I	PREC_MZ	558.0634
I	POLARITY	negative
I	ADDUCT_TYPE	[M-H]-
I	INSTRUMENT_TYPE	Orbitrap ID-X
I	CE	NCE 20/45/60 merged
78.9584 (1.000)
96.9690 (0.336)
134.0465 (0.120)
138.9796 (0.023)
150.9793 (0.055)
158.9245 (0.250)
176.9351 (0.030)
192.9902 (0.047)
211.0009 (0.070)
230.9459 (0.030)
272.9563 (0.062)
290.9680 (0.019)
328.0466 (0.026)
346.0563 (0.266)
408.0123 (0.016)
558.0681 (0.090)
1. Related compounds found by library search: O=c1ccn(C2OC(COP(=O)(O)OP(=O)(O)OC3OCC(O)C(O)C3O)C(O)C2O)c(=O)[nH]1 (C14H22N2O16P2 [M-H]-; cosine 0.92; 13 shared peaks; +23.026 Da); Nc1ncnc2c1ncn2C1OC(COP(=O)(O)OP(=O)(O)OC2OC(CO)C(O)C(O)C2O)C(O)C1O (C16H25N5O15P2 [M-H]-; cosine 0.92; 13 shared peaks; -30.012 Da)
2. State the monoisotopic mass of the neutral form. 559.0717
3. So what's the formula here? C15H23N5O14P2
4. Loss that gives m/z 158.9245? C15H21N5O8
5. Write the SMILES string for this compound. Nc1ncnc2c1ncn2C1OC(COP(=O)(O)OP(=O)(O)OCC(O)C(O)C(O)C=O)C(O)C1O
6. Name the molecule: Adenosine 5'-diphosphoribose
7. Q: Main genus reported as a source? Phaseolus
